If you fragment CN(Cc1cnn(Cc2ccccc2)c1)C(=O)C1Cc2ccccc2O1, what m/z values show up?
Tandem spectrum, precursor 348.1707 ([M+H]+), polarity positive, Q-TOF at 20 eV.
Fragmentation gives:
{81.0451, 276};{91.0550, 609};{119.0500, 35};{171.0926, 220};{190.0872, 93};{209.0969, 70};{268.1339, 214};{280.1336, 27};{348.1718, 999}
CCS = 182.5
